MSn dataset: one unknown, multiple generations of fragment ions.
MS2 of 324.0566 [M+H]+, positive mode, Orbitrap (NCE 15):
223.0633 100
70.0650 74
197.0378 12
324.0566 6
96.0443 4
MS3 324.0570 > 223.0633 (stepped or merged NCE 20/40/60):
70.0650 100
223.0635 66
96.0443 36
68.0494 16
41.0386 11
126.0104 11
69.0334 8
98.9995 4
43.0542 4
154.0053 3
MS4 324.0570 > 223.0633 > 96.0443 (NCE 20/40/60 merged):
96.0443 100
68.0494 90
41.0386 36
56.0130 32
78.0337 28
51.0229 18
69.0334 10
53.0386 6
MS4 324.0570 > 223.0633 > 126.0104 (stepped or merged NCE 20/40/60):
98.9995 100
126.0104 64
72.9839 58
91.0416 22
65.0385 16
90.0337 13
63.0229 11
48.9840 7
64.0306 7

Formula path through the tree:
C14H15ClN3O2S+ -(C3H3NOS)-> C11H12ClN2O+ -(C6H6ClN)-> C5H6NO+
C14H15ClN3O2S+ -(C3H3NOS)-> C11H12ClN2O+ -(C5H7NO)-> C6H5ClN+
1. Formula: C14H14ClN3O2S
2. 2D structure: O=C(Nc1ccccc1Cl)N1CCC(Oc2nccs2)C1
